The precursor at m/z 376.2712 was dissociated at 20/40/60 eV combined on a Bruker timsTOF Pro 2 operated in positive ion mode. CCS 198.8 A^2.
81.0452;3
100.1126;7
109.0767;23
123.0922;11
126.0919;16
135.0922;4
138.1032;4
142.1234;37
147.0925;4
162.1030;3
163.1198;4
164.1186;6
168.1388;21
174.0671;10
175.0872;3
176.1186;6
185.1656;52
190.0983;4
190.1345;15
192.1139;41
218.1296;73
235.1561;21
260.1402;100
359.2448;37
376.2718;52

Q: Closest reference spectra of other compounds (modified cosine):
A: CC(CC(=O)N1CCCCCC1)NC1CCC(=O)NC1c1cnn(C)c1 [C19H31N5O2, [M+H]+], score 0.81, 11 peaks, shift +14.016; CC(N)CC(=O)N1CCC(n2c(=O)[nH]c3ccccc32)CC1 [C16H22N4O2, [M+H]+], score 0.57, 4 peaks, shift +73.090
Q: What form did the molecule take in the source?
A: [M+H]+
Q: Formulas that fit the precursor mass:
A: C20H33N5O2 (+1.3 ppm), C18H38N3O3P (-3.1 ppm), C19H37NO6 (+4.9 ppm), C17H34F5N3 (-9.0 ppm); 14 CHNOPSFCl formulas within 10 ppm
Q: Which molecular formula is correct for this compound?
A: C20H33N5O2
Q: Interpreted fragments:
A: 359.2448 C20H31N4O2+, 260.1402 C14H18N3O2+, 218.1296 C12H16N3O+, 192.1139 C10H14N3O+, 185.1656 C10H21N2O+, 168.1388 C10H18NO+, 142.1234 C8H16NO+, 109.0767 C6H9N2+
Q: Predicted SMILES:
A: CCn1cc(C2NC(=O)CCC2NC(C)CC(=O)N2CCCCCC2)cn1
Q: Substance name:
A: (5R,6S)-5-{[4-(azepan-1-yl)-4-oxobutan-2-yl]amino}-6-(1-ethyl-1H-pyrazol-4-yl)piperidin-2-one
